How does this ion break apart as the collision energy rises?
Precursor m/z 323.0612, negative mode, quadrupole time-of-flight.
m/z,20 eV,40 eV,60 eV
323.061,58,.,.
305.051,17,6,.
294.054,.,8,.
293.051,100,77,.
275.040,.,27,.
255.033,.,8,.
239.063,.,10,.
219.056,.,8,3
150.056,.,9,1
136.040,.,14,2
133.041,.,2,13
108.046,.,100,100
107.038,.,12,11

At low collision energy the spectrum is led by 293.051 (C14H11ClFN2O2-); at high energy, 108.046 (C6H6NO-) takes over.
{"adduct": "[M-H]-", "formula": "C15H14ClFN2O3", "smiles": "Cc1cc(=O)c(C(=O)NC(CO)c2ccc(Cl)c(F)c2)c[nH]1"}
